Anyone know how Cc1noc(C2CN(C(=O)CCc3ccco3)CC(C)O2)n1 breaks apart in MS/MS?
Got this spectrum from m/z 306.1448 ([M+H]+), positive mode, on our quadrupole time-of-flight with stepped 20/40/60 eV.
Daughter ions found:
m/z (Th),Height [%]
184.109,100.0
81.034,61.0
306.146,40.1
100.076,18.0
72.082,4.5
95.050,4.0
180.103,3.4
70.066,2.7
